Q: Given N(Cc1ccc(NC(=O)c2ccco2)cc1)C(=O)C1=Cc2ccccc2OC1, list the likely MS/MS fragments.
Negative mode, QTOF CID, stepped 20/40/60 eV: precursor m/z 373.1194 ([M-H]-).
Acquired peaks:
peak	mass	Abund %
1	103.056	10
2	131.051	62
3	174.056	100
4	373.121	20
